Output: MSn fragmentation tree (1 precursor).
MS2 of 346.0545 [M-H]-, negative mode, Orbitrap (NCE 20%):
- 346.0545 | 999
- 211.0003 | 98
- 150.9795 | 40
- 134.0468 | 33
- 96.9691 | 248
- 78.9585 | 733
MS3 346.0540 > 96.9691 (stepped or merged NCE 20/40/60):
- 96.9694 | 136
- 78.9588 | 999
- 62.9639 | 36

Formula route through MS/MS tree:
C10H13N5O7P- -(C10H11N5O3)-> H2O4P-
1. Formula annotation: C10H14N5O7P
2. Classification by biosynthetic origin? Carbohydrates > Nucleosides
3. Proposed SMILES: Nc1ncnc2c1ncn2C1OC(COP(=O)(O)O)C(O)C1O
4. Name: 5'-adenylic acid
5. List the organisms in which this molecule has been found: Homo sapiens, Caenorhabditis elegans, Phaseolus vulgaris, Arabidopsis thaliana
